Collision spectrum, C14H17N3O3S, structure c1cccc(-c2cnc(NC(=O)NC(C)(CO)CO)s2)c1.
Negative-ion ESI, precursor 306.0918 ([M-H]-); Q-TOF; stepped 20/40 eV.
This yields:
- LARGE, > 30 %: 130.0513 [C5H8NO3-], 175.0336 [C9H7N2S-]
- MEDIUM, 5–30 %: 100.0406 [C4H6NO2-]
Collision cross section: 175.3
